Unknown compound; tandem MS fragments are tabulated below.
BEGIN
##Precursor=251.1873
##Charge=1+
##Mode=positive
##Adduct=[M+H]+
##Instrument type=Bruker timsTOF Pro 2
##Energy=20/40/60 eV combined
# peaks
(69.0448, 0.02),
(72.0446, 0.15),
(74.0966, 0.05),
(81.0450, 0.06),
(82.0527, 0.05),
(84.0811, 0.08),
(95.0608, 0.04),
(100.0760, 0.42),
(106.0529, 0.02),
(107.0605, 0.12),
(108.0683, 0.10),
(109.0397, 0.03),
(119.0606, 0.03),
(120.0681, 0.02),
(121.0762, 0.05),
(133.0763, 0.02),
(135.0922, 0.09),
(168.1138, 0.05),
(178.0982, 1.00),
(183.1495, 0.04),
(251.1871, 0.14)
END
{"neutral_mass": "250.1794", "precursor_ion": "C13H23N4O+", "fragments": "178.0982 C9H12N3O+, 100.0760 C5H10NO+, 72.0446 C3H6NO+", "neutral_losses": "C4H11N (diethylamine) to 178.0982", "diagnostic_ions": "84.0811 = tetrahydropyridinium (piperidine type)", "formula": "C13H22N4O", "rdbe": "5", "groups": "urea; piperidine; imidazole", "smiles": "CCN(CC)C(=O)N1CCCCC1c1ncc[nH]1"}
